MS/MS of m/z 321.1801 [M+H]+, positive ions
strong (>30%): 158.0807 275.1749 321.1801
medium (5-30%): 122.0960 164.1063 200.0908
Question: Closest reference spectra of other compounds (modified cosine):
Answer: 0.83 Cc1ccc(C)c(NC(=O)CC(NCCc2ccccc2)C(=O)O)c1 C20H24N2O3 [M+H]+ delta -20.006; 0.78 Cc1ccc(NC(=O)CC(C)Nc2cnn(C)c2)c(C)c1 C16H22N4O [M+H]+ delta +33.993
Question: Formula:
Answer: C17H24N2O4
Question: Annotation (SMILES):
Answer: OC(=O)C(CC(=O)Nc1ccccc1CC)NCC1CCCO1
Question: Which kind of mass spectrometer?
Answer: Orbitrap ID-X
Question: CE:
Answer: NCE 20%
